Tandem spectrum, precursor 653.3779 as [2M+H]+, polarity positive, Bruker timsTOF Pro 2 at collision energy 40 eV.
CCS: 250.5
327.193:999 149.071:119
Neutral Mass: 326.1855
Formula: C17H22N6O
Fragments: 327.193 C17H23N6O+; 149.071 C8H9N2O+
Smiles: O=C(NCc1nnc(C2CC2)n1C1CC1)c1cnn2c1CCCC2
Name: N-[(4,5-dicyclopropyl-4H-1,2,4-triazol-3-yl)methyl]-4H,5H,6H,7H-pyrazolo[1,5-a]pyridine-3-carboxamide
